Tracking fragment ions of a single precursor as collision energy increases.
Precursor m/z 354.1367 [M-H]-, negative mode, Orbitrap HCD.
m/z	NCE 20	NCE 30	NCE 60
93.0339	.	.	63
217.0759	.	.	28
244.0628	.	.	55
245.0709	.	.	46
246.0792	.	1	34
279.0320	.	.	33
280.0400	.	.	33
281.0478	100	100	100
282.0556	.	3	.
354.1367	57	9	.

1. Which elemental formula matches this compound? C20H22ClN3O
2. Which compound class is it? Organoheterocyclic compounds > Quinolines and derivatives > Aminoquinolines and derivatives
3. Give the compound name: amodiaquine
4. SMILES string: CCN(CC)Cc1cc(Nc2ccnc3cc(Cl)ccc23)ccc1O
